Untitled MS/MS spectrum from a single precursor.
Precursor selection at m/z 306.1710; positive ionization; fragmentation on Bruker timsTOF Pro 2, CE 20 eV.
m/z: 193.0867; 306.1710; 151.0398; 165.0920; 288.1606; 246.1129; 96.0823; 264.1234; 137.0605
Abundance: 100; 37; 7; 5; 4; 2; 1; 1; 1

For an [M+H]+ ion, the uncharged species has mass 306.1710 - 1.0073 = 305.1637 Da.
Of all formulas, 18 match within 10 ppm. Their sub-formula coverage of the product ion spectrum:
C10H23N7O2S +1.1 ppm, 99%
C17H23NO4 +3.3 ppm, 99%
C12H24ClN5O2 +6.1 ppm, 94%
Tied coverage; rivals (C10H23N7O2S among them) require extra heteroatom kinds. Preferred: C17H23NO4, +3.3 ppm, RDBE 7.
Product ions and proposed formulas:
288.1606 C17H22NO3+, loss of water (H2O)
193.0867 C11H13O3+, loss of C6H11NO
165.0920 C10H13O2+, loss of C7H11NO2
151.0398 C8H7O3+, loss of C9H17NO
Likely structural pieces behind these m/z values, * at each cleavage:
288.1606 *C1CN(C(=O)c2ccc(OC)cc2OCCC)CC12CC2
193.0867 *C(=O)c1ccc(OC)cc1OCCC
165.0920 *c1ccc(OC)cc1OCCC
151.0398 *Oc1cc(OC)ccc1C(*)=O
Match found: C17H23NO4 / CCCOc1cc(OC)ccc1C(=O)N1CC(O)C2(CC2)C1
